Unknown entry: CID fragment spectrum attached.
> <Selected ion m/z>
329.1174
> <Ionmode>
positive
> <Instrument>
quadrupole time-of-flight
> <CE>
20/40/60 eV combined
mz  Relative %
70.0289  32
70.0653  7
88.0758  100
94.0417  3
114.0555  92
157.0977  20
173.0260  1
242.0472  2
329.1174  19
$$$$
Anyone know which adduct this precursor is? [M+H]+. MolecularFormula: C14H20N2O5S. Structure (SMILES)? O(CCNC(=O)N1CCOCC1)c1ccc(S(C)(=O)=O)cc1.
